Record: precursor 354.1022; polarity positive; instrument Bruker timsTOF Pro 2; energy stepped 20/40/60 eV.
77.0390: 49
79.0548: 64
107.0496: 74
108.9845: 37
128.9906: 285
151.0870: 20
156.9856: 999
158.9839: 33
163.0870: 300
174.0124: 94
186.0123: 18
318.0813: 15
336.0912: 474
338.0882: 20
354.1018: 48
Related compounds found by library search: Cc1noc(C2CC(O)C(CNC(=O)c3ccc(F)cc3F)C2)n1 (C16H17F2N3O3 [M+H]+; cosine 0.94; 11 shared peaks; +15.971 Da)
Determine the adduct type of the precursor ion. [M+H]+
Q: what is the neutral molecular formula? C16H17ClFN3O3
Identify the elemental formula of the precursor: C16H18ClFN3O3+
Which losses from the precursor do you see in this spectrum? H2O (water) to 336.0912
Are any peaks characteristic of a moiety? 77.0390 = phenyl
Substructures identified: amide; alcohol; benzene ring; aryl fluoride; aryl chloride
Please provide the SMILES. Cc1noc(C2CC(O)C(CNC(=O)c3cc(F)ccc3Cl)C2)n1
Give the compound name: 2-chloro-5-fluoro-N-{[(1R,2R,4S)-2-hydroxy-4-(3-methyl-1,2,4-oxadiazol-5-yl)cyclopentyl]methyl}benzamide
